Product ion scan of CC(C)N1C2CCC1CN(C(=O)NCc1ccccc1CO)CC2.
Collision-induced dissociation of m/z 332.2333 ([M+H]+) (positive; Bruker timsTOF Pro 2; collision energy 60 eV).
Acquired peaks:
m/z 97.040 | 1.000 = C4H5N2O+; 153.103 | 0.902 = C8H13N2O+; 91.055 | 0.532 = C7H7+; 77.039 | 0.387 = C6H5+; 81.070 | 0.380 = C6H9+; 93.070 | 0.379 = C7H9+; 82.066 | 0.359 = C5H8N+; 110.097 | 0.340 = C7H12N+
